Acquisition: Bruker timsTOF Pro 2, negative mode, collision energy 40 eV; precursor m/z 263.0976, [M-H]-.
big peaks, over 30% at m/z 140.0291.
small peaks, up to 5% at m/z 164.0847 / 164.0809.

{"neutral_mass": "264.1045", "fragments": "140.0291 C5H6N3S-", "formula": "C12H16N4OS", "groups": "urea", "smiles": "C=C1CC(CNC(=O)Nc2nc(C3CC3)ns2)C1"}
